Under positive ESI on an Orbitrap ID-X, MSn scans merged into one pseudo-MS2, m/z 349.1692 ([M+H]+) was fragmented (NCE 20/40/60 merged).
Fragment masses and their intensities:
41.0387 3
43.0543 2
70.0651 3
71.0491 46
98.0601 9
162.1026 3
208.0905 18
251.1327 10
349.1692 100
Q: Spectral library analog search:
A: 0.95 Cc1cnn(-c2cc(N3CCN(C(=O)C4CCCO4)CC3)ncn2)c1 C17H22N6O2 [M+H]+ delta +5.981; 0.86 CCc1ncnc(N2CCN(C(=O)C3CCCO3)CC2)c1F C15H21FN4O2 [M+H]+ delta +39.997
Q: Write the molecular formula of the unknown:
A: C17H24N4O2S
Q: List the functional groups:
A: amide, thioether, piperazine, pyrimidine
Q: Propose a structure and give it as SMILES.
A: CSc1nc(C2CC2)cc(N2CCN(C(=O)C3CCCO3)CC2)n1
